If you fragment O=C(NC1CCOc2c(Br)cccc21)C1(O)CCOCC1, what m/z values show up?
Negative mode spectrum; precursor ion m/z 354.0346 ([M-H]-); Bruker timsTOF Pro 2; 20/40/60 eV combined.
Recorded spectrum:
#m/e	INTENSITY %	ion
69.035	4	C4H5O-
78.920	19	Br-
144.067	22	C6H10NO3-
170.945	20	C6H4BrO-
197.956	57	C7H5BrNO-
225.987	9	C9H9BrNO-
326.005	24	C13H13BrNO4-
354.035	100	C15H17BrNO4-
